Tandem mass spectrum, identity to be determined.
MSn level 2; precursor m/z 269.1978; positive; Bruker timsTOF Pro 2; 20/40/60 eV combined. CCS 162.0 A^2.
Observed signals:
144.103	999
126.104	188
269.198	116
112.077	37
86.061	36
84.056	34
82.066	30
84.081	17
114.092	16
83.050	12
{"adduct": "[M+H]+", "neutral_mass": "268.1899", "precursor_ion": "C13H25N4O2+", "fragments": "144.103 C7H14NO2+, 126.104 C6H12N3+, 112.077 C6H10NO+", "formula": "C13H24N4O2", "rdbe": "4", "groups": "alcohol; methoxy; tertiary amine; pyrrolidine", "smiles": "CCCn1c(C)nnc1CN1CC(OC)CC1CO"}
